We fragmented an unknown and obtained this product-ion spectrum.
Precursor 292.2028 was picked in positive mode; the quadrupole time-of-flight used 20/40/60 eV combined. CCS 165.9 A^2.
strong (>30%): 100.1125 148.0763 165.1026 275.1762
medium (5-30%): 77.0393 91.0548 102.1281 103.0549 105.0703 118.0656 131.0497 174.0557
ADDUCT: [M+H]+
FORMULA: C16H25N3O2
SMILES: CCC(CC)CNC(=O)NCCc1cccc(C(N)=O)c1
NAME: 3-(2-{[(2-ethylbutyl)carbamoyl]amino}ethyl)benzamide
